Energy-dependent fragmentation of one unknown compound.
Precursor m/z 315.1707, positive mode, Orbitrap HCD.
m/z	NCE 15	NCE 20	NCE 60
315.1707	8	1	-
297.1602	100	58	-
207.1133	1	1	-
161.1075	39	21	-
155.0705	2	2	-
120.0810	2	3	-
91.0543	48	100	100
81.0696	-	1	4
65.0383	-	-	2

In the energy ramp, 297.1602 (C18H21N2O2+) starts as the base peak and 91.0543 (C7H7+) ends as it.
What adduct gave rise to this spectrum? [M+H]+
What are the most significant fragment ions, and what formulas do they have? 297.1602 C18H21N2O2+; 161.1075 C10H13N2+; 91.0543 C7H7+
Elemental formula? C18H22N2O3
Candidate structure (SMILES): N#CCCN(Cc1ccccc1)C(=O)C1CCCCC1C(=O)O
